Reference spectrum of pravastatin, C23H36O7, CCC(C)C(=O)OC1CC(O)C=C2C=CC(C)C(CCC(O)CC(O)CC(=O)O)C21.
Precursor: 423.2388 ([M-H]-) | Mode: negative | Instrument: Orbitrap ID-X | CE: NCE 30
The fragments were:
m/z,abundance,Ion
59.0134,1000,C2H3O2-
85.0291,362,C4H5O2-
101.0604,780,C5H9O2-
141.0708,36,C11H9-
143.0864,63,C11H11-
199.1123,49,C14H15O-
303.1590,236,C18H23O4-
321.1695,143,C18H25O5-
